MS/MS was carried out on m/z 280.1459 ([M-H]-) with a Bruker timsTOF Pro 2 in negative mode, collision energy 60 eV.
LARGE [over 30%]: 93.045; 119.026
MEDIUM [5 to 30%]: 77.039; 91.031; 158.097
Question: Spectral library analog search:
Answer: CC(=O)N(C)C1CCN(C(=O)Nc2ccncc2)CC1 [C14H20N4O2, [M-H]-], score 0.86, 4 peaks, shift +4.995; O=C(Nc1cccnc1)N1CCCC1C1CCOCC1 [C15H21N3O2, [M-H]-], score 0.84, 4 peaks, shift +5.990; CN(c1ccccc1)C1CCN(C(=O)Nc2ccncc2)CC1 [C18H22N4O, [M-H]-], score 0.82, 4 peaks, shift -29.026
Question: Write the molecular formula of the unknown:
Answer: C17H19N3O
Question: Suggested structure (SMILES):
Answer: O=C(Nc1cccnc1)N1CCC(c2ccccc2)CC1
